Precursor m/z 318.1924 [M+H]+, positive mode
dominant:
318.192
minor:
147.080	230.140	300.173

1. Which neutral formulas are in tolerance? C16H23N5O2 (-0.2 ppm), C8H25ClFN9O (-1.1 ppm), C13H24FN5O3 (-3.8 ppm), C11H23F4N5O (+3.9 ppm); 9 CHNOPSFCl formulas within 5 ppm
2. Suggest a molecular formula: C16H23N5O2
3. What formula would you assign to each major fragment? 230.140 C12H16N5+
4. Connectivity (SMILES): CC(C)OCC(=O)Nc1c(-c2cnn(C)c2)nc2n1CCCC2
5. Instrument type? Orbitrap ID-X
6. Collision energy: NCE 20
